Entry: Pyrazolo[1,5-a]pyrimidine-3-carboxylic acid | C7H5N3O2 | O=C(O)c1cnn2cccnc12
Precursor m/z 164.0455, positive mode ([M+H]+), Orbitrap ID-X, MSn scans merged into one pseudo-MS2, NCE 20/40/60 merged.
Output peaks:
54.0338 (4), 56.0494 (8), 64.0181 (17), 81.0447 (10), 82.0287 (7), 91.0290 (9), 97.0396 (12), 108.0556 (9), 109.0397 (5), 118.0399 (11), 146.0348 (100), 164.0454 (64)
